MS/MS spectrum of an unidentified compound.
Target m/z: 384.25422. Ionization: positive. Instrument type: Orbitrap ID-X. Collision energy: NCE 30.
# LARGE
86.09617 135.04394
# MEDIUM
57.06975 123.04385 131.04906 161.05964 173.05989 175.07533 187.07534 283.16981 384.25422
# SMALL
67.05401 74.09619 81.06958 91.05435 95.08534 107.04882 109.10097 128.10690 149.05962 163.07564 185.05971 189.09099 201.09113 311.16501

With [M+H]+ as the ion type, we get M = 384.25422 - 1.0073 = 383.2469.
We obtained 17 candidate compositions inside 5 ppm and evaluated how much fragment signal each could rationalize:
C17H33N7OS +0.6 ppm, 42%
C21H34FNO4 -0.6 ppm, 80%
C24H33NO3 +2.3 ppm, 100%
C19H34ClN5O +4.6 ppm, 54%
The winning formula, C24H33NO3, shows a +2.3 ppm deviation and RDBE 9.
Fragment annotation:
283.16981 C19H23O2+, loss of C5H11NO
187.07534 C12H11O2+, loss of C12H23NO
161.05964 C10H9O2+, loss of C14H25NO
135.04394 C8H7O2+, loss of C16H27NO
86.09617 C5H12N+, loss of C19H22O3
What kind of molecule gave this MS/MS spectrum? Organoheterocyclic compounds / Benzodioxoles
Matched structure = guineensine, C24H33NO3, CC(C)CNC(=O)C=CC=CCCCCCCC=Cc1ccc2c(c1)OCO2
